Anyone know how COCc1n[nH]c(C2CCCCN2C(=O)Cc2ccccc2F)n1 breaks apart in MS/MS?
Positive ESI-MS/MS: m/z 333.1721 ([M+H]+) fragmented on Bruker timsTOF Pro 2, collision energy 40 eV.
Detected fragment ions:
+++, >30% at m/z 84.0811 109.0454 114.0669.
++, 5-30% at m/z 82.0403 148.0877 165.1143 197.1406.
+, <5% at m/z 137.1078.
CCS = 176.1
